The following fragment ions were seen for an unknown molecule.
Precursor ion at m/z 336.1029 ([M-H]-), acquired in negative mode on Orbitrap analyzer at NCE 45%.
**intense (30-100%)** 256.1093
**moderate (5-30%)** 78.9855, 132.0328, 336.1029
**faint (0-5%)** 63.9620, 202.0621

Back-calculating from [M-H]-, 336.1029 + 1.0073 yields a neutral mass of 337.1102 Da.
Note: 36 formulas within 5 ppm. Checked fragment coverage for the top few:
C15H19N3O4S +1.6 ppm, 100%
C11H23F3NO3PS +4.0 ppm, 100%
C9H20N7O3PS +4.7 ppm, 100%
Candidate C15H19N3O4S preferred (+1.6 ppm, RDBE 8); candidates such as C9H20N7O3PS achieve the same coverage only with more heteroatom kinds.
Main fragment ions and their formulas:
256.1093 C14H14N3O2-, loss of CH4O2S
202.0621 C10H8N3O2-, loss of C5H10O2S
132.0328 C7H4N2O-, loss of C8H14NO3S
78.9855 CH3O2S-, loss of C14H15N3O2
63.9620 O2S-, loss of C15H18N3O2
So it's CS(=O)(=O)C1CCCN(C(=O)c2ccc3[nH]c(=O)[nH]c3c2)CC1, which fits C15H19N3O4S.
